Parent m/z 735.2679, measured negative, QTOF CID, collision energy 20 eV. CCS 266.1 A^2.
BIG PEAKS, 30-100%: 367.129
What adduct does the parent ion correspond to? [2M-H]-. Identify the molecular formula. C20H20N2O5. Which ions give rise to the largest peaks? 367.129 C20H19N2O5-.
